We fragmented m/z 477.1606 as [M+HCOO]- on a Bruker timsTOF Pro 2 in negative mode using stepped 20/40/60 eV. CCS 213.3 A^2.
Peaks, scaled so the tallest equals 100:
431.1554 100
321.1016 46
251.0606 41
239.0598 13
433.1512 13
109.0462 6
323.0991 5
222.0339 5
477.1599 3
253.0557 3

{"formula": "C23H26ClFN2O3", "fragments": "431.1554 C23H25ClFN2O3-, 321.1016 C16H18ClN2O3-, 239.0598 C11H12ClN2O2-, 109.0462 C7H6F-", "groups": "alcohol; urea; benzene ring; piperidine; aryl fluoride; aryl chloride", "smiles": "N1(C(=O)NC2CCOC2c2ccc(Cl)cc2)CCC(O)(Cc2ccc(F)cc2)CC1", "name": "rac-N-[(2R,3S)-2-(4-chlorophenyl)oxolan-3-yl]-4-[(4-fluorophenyl)methyl]-4-hydroxypiperidine-1-carboxamide"}
